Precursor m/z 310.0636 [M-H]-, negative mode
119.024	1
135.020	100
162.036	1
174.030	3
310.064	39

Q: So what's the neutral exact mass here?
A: 311.0706
Q: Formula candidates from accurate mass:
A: C16H10FN3O3 (+0.8 ppm), C11H11ClFN7O (+3.6 ppm), C6H16F3N5O2S2 (+3.6 ppm), C6H17ClF2N5O3P (-5.4 ppm), C9H13N9S2 (-8.5 ppm); 60 CHNOPSFCl formulas within 10 ppm
Q: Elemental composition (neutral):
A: C16H10FN3O3
Q: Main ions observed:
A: 135.020 C6H3N2O2-
Q: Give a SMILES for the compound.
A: O=c1oc2cccnc2n1Cc1ncc(-c2ccc(F)cc2)o1
Q: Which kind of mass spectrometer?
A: Bruker timsTOF Pro 2
Q: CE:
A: 20/40/60 eV combined
Q: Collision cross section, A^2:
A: 175.8
